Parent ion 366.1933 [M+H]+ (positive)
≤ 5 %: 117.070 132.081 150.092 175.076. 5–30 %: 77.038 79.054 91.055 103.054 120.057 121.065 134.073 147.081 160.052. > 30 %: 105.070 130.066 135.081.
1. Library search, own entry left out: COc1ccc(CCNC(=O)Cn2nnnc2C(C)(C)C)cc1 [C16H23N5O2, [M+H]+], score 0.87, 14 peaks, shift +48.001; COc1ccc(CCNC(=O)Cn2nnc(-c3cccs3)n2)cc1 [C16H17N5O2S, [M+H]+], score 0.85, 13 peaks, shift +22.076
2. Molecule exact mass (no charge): 365.1852
3. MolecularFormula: C20H23N5O2
4. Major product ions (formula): 147.081 C10H11O+; 135.081 C9H11O+; 130.066 C9H8N+; 121.065 C8H9O+; 105.070 C8H9+; 103.054 C8H7+; 91.055 C7H7+; 79.054 C6H7+
5. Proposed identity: N-[2-(4-methoxyphenyl)ethyl]-2-{5-[(4-methylphenyl)methyl]-2H-1,2,3,4-tetrazol-2-yl}acetamide
6. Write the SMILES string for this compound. COc1ccc(CCNC(=O)Cn2nnc(Cc3ccc(C)cc3)n2)cc1
7. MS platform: Bruker timsTOF Pro 2
8. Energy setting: 40 eV
9. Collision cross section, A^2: 185.2
